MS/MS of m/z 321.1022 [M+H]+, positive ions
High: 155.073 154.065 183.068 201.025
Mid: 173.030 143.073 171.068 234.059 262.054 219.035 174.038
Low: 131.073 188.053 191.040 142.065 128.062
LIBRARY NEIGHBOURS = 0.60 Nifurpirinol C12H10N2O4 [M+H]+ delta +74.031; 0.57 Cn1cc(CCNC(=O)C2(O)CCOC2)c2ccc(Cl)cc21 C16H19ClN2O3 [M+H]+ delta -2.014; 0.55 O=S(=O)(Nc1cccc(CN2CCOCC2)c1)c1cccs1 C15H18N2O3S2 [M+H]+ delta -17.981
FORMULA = C14H16N4O3S
SMILES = Cc1cc(-n2cccc2)c(S(C)(=O)=O)cc1C(=O)N=C(N)N
NAME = Eniporide
INSTRUMENT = Orbitrap ID-X
COLLISION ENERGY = NCE 60%
